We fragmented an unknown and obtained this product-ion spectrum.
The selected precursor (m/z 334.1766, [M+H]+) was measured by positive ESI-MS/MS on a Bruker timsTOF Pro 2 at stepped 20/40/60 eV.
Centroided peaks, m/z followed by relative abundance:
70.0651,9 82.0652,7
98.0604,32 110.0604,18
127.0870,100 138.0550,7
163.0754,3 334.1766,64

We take [M+H]+, so the intact neutral weighs 334.1766 - 1.0073 = 333.1693 Da.
Of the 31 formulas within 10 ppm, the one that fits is C17H23N3O4 (+1.4 ppm, RDBE 8).
Interpreting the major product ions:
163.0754 C10H11O2+, loss of C7H13N3O2
138.0550 C7H8NO2+, loss of C10H16N2O2
127.0870 C6H11N2O+, loss of C11H13NO3
110.0604 C6H8NO+, loss of C11H16N2O3
98.0604 C5H8NO+, loss of C12H16N2O3
82.0652 C5H8N+, loss of C12H16N2O4
70.0651 C4H8N+, loss of C13H16N2O4; pyrrolinium (proline/pyrrolidine immonium)
Pieces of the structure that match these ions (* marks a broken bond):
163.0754 *CCc1ccc2c(c1)OCCO2
138.0550 *C(=O)CN1CCC(C(*)=O)C1
127.0870 *CN1CCC(C(N)=O)C1
82.0652 *CN1CCC(*)C1
Result: 1-({[2-(2,3-dihydro-1,4-benzodioxin-6-yl)ethyl]carbamoyl}methyl)pyrrolidine-3-carboxamide | C17H23N3O4 | c1cc(CCNC(=O)CN2CCC(C(N)=O)C2)cc2c1OCCO2
